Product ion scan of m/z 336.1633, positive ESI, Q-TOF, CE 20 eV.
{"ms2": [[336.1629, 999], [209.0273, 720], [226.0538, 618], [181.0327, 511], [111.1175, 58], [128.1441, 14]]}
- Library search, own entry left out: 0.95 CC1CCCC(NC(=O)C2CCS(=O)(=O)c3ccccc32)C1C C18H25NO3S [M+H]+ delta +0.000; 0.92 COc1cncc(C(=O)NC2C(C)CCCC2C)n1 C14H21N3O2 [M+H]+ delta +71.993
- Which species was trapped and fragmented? [M+H]+
- What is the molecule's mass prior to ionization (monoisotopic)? 335.1555
- Possible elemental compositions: C18H25NO3S (+1.5 ppm), C14H24F2N3O2P (-4.2 ppm), C8H20F3N7O4 (+9.4 ppm); 38 CHNOPSFCl formulas within 10 ppm
- What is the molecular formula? C18H25NO3S
- Structure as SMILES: CC1CCC(NC(=O)C2CCS(=O)(=O)c3ccccc32)CC1C
